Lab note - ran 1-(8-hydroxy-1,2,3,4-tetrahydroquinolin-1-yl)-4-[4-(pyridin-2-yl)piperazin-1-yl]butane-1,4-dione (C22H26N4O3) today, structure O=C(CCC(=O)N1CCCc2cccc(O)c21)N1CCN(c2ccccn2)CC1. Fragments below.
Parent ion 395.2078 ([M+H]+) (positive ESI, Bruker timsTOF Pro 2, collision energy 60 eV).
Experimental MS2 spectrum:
m/z 78.035, Intensität 20 / 121.076, Intensität 21 / 126.056, Intensität 7 / 132.069, Intensität 13 / 147.092, Intensität 100 / 148.088, Intensität 17 / 150.092, Intensität 7 / 164.119, Intensität 7.
